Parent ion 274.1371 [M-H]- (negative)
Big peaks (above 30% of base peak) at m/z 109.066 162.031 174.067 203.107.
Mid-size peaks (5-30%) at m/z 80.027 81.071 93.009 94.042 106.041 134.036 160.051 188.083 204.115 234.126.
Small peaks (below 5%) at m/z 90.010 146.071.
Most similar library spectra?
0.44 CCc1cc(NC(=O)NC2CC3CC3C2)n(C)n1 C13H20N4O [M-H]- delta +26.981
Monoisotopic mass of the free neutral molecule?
275.1445
Give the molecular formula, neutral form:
C12H19F2N3O2
Q: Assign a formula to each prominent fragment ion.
203.107 C11H13N3O-; 174.067 C9H8N3O-; 109.066 C7H9O-
Compound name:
N-[3-(difluoromethyl)-5-methyl-1H-pyrazol-4-yl]-2-methoxy-3-methylpentanamide
Structure, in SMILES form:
CCC(C)C(OC)C(=O)Nc1c(C(F)F)n[nH]c1C
Which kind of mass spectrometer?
Bruker timsTOF Pro 2
Collision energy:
40 eV
CCS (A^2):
161.0
